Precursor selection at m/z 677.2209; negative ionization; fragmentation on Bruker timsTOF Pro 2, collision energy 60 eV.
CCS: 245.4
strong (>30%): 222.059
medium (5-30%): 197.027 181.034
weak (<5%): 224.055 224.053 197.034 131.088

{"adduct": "[2M-H]-", "formula": "C16H21NO5S", "smiles": "CC1(C)CN(S(=O)(=O)c2ccc(C3CC3)cc2)C(C(=O)O)CO1"}
